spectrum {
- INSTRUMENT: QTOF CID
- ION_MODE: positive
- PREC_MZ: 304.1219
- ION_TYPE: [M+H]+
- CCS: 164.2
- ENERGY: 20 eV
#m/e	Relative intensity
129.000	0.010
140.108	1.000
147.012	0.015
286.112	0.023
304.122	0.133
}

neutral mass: 303.1140
fragments: 140.108 C8H14NO+
formula: C13H21NO5S
rdbe: 4
groups: carboxylic acid; amide; sulfone; piperidine
smiles: O=C(O)CCC1CCCCN1C(=O)C1CCS(=O)(=O)C1
name: 3-[1-(1,1-dioxo-1lambda6-thiolane-3-carbonyl)piperidin-2-yl]propanoic acid
